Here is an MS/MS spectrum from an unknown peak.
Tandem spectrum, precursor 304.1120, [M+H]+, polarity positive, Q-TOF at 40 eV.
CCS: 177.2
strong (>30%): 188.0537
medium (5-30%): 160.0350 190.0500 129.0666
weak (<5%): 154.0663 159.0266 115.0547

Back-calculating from [M+H]+, 304.1120 - 1.0073 yields a neutral mass of 303.1047 Da.
Even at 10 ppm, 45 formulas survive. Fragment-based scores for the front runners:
C9H16F3N3O5 +1.7 ppm, 91%
C15H17N3O2S +1.9 ppm, 95%
C8H14FN9OS +7.0 ppm, 90%
C8H17F3N5O2P -8.2 ppm, 91%
C7H16ClF2N7O2 +8.3 ppm, 93%
Candidate C15H17N3O2S preferred (+1.9 ppm, RDBE 9); candidates such as C7H16ClF2N7O2 achieve the same coverage only with more heteroatom kinds.
Fragment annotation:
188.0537 C11H10NS+, loss of C4H8N2O2
160.0350 C10H8S+, loss of C5H10N3O2
129.0666 C5H9N2O2+, loss of C10H9NS
Fragment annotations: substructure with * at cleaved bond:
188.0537 *CNc1cccc(-c2ccsc2)c1
160.0350 *c1cccc(-c2ccsc2)c1
129.0666 *CC(=O)NC(=O)NCC
Top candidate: 3-ethyl-1-(2-{[3-(thiophen-3-yl)phenyl]amino}acetyl)urea, C15H17N3O2S, SMILES CCNC(=O)NC(=O)CNc1cccc(-c2ccsc2)c1
